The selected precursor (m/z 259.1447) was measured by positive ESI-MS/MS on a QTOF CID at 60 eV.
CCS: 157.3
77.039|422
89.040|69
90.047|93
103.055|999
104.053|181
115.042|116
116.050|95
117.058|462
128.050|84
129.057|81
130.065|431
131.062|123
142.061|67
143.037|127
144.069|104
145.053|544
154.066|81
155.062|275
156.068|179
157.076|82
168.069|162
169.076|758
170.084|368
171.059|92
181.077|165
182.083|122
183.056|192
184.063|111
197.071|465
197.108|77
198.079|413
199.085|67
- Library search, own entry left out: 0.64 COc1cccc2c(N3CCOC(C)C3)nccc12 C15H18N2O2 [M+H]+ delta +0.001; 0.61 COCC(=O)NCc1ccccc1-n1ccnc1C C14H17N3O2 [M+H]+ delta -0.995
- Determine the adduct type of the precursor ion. [M+H]+
- Which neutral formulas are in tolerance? C12H19FN2O3 (-2.1 ppm), C15H18N2O2 (+2.3 ppm), C12H22ClF3 (+4.7 ppm), C10H19ClN6 (+5.6 ppm), C10H18F4N2O (+7.4 ppm); 13 CHNOPSFCl formulas within 10 ppm
- MolecularFormula: C15H18N2O2
- What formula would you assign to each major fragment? 197.071 C12H9N2O+, 169.076 C11H9N2+, 145.053 C9H7NO+, 130.065 C9H8N+, 117.058 C8H7N+
- Structure, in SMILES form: COc1cccc2c(N3CCCC(O)C3)nccc12
